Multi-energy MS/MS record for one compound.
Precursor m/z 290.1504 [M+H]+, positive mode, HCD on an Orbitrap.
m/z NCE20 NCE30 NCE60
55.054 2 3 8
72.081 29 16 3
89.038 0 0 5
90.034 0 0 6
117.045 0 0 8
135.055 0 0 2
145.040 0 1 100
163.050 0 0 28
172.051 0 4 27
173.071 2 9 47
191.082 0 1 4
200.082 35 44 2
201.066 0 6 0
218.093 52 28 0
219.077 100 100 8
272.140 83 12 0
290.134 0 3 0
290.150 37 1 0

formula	C15H19N3O3
smiles	CCn1nc(C(=O)NC(C)(C)CO)c(=O)c2ccccc21
